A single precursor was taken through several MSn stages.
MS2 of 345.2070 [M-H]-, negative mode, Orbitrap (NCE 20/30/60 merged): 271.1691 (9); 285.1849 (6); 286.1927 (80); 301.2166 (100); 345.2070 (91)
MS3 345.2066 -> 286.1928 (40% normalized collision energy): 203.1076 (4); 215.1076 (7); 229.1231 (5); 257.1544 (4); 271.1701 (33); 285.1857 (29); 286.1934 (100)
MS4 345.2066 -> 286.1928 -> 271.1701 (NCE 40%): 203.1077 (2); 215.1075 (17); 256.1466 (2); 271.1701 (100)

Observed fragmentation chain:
C21H29O4- -(C2H3O2)-> C19H26O2- -(CH3)-> C18H23O2-
formula: C21H30O4
class: Diterpenoids
np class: Terpenoids > Diterpenoids
smiles: COc1c(C(C)C)cc2c(c1O)C1(C(=O)O)CCCC(C)(C)C1CC2
name: 12-O-Methylcarnosic acid
